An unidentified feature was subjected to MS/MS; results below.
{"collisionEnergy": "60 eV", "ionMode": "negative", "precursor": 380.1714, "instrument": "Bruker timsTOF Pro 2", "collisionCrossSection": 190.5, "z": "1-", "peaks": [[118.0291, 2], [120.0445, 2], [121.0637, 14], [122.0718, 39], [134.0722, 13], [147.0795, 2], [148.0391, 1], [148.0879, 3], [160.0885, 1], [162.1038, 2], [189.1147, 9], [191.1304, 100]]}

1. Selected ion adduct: [M-H]-
2. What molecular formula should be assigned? C20H23N5O3
3. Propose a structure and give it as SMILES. C1CC1c1nc(C2CCCN(C(=O)CN3C(=O)COc4ccccc43)C2)n[nH]1
4. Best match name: 4-{2-[3-(5-cyclopropyl-1H-1,2,4-triazol-3-yl)piperidin-1-yl]-2-oxoethyl}-3,4-dihydro-2H-1,4-benzoxazin-3-one
